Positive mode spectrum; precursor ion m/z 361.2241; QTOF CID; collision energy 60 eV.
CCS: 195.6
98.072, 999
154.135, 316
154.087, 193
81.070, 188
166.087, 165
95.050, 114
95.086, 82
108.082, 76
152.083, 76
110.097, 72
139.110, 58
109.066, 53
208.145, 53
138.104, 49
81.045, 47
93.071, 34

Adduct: [M+H]+
Neutral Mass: 360.2161
Formula: C19H28N4O3
Precursor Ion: C19H29N4O3+
Fragments: 166.087 C9H12NO2+, 154.135 C8H16N3+, 154.087 C8H12NO2+, 108.082 C7H10N+, 98.072 C4H8N3+, 95.086 C7H11+, 95.050 C6H7O+, 81.070 C6H9+
Smiles: Cn1nc(C(C)(C)C)cc1NC(=O)CCN1C(=O)C2CCCCC2C1=O
Name: N-(3-tert-butyl-1-methyl-1H-pyrazol-5-yl)-3-(1,3-dioxo-octahydro-1H-isoindol-2-yl)propanamide
